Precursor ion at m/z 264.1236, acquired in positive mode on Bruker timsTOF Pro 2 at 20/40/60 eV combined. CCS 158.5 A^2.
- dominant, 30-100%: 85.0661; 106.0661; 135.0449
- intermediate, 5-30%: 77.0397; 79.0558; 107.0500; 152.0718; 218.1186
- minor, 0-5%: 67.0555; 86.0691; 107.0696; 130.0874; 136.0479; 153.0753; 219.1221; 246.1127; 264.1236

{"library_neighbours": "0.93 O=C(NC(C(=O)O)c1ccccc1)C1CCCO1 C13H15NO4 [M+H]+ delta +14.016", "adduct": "[M+H]+", "formula": "C14H17NO4", "neutral_losses": "CH2O2 (formic acid (or H2O + CO)) to 218.1186", "smiles": "CC1CCC(C(=O)NC(C(=O)O)c2ccccc2)O1"}
